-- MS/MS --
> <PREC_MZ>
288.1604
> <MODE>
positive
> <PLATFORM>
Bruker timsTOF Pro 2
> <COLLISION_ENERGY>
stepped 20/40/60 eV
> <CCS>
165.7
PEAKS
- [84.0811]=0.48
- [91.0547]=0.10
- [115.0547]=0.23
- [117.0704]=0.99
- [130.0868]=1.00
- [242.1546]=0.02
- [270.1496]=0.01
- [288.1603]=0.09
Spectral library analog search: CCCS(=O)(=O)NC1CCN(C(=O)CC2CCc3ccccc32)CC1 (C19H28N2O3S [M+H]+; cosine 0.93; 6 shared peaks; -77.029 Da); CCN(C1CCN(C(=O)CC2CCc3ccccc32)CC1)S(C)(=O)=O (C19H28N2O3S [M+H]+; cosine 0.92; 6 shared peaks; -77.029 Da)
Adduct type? [M+H]+
Chemical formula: C17H21NO3
Diagnostic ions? 91.0547 = benzyl/tropylium; 84.0811 = tetrahydropyridinium (piperidine type)
Resolved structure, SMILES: O=C(O)C1CCCCN1C(=O)CC1CCc2ccccc21
